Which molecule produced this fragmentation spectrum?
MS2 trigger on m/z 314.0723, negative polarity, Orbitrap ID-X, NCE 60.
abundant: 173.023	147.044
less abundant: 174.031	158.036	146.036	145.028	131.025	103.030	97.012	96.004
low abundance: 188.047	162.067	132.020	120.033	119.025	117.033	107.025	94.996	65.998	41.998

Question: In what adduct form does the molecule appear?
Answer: [M-H]-
Question: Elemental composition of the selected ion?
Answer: C14H12N5O2S-
Question: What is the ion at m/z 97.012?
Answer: C5H5S-
Question: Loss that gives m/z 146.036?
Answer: C7H8N2OS
Question: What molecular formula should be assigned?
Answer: C14H13N5O2S
Question: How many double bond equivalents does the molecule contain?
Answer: 11
Question: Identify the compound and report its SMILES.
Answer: c1(CC(=O)Nc2cc(OC)cc(-n3cnnn3)c2)cccs1
Question: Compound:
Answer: N-[3-methoxy-5-(1H-tetraazol-1-yl)phenyl]-2-(2-thienyl)acetamide
